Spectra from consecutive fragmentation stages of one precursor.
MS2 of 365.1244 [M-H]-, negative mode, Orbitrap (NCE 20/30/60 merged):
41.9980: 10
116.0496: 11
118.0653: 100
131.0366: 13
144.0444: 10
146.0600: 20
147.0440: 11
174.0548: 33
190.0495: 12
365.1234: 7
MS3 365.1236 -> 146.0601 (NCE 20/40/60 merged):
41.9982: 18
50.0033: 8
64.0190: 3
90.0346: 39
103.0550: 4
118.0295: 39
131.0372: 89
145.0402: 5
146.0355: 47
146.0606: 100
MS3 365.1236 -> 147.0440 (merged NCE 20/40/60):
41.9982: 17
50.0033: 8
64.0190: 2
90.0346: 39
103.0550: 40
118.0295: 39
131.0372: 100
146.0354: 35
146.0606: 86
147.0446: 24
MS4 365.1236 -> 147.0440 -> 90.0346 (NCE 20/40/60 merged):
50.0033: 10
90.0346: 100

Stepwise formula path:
C19H17N4O4- -(C12H12NO3)-> C7H5N3O-
Formula: C19H18N4O4
Smiles: c1cccc2nnn(C(C)C(=O)NC(Cc3ccccc3)C(=O)O)c(=O)c12
